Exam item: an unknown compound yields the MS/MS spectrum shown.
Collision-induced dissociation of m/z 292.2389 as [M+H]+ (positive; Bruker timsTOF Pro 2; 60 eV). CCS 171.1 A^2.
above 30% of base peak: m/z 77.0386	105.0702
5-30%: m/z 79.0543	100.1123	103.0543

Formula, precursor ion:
C17H30N3O+
Peak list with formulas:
105.0702 C8H9+, 103.0543 C8H7+, 100.1123 C6H14N+, 79.0543 C6H7+, 77.0386 C6H5+
Diagnostic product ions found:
77.0386 = phenyl
What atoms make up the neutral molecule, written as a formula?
C17H29N3O
How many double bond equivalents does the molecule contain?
5
Notes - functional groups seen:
tertiary amine, urea, benzene ring
Annotation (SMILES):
CCC(CC)(CNC(=O)NCc1ccc(C)cc1)N(C)C
State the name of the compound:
3-[2-(dimethylamino)-2-ethylbutyl]-1-[(4-methylphenyl)methyl]urea
